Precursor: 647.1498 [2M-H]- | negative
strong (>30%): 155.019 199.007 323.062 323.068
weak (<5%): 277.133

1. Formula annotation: C14H16N2O5S
2. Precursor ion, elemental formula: C28H31N4O10S2-
3. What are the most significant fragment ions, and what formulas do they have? 199.007 C8H7O4S-
4. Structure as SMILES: c1(C(=O)O)ccc(S(=O)(=O)Nc2c(CC)noc2C)cc1C
5. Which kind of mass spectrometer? Bruker timsTOF Pro 2
6. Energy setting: stepped 20/40/60 eV
7. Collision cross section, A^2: 241.2
